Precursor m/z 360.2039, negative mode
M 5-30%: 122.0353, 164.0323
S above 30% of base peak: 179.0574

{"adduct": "[M-H]-", "candidate_formulas": "C18H27N5O3 (-0.6 ppm), C12H28N9O2P (+2.3 ppm), C17H32ClN3O3 (-5.7 ppm), C15H30F3NO5 (+9.9 ppm); 25 CHNOPSFCl formulas within 10 ppm", "formula": "C18H27N5O3", "rdbe": "8", "smiles": "C1(NC(=O)CCCn2cnc3c2c(=O)n(C)c(=O)n3C)CCCCCC1", "instrument": "Bruker timsTOF Pro 2", "collision_energy": "20/40/60 eV combined", "ccs": "194.8"}
